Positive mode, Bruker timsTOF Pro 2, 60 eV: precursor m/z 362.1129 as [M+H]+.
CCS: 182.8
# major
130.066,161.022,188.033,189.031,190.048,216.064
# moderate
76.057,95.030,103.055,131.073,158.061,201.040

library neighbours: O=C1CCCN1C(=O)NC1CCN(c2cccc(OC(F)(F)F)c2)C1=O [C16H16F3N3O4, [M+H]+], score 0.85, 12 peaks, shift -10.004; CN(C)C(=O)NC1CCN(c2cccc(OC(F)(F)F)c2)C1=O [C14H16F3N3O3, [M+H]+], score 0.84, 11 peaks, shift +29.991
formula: C15H15F4N3O3
fragments: 158.061 C7H9FNO2+, 131.073 C9H9N+, 130.066 C6H9FNO+, 76.057 C3H7FN+
groups: lactam, urea, benzene ring, trifluoromethyl
smiles: O=C(NC1CCN(c2cccc(OC(F)(F)F)c2)C1=O)N1CC(F)C1
